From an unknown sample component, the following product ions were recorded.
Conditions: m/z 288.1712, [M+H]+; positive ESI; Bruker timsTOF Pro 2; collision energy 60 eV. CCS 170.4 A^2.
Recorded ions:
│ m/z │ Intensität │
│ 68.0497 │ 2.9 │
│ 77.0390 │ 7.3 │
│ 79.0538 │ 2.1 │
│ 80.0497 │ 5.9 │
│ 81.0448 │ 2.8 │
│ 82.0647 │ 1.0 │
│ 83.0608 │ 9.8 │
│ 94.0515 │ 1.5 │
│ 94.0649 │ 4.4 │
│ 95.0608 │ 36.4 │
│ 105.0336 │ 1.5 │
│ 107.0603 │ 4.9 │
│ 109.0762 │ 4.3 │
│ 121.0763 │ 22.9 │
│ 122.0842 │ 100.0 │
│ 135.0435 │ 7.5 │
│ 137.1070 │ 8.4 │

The [M+H]+ assignment implies a neutral mass of 288.1712 - 1.0073 = 287.1639 Da.
14 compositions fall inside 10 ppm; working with C16H21N3O2 (+1.9 ppm; RDBE 8).
With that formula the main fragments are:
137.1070 C8H13N2+, loss of C8H9NO2
122.0842 C7H10N2+, loss of C9H12NO2
121.0763 C7H9N2+, loss of C9H13NO2
95.0608 C5H7N2+, loss of C11H15NO2
83.0608 C4H7N2+, loss of C12H15NO2
Cleaved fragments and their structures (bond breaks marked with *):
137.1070 *Cc1c[nH]nc1C(C)(C)C
122.0842 *c1c[nH]nc1C(C)(C)C
121.0763 *c1c[nH]nc1C(C)(C)C
83.0608 *Cc1c[nH]nc1*
Our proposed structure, CC(C)(C)c1n[nH]cc1CNCc1cccc2c1OCO2, matches the formula C16H21N3O2.
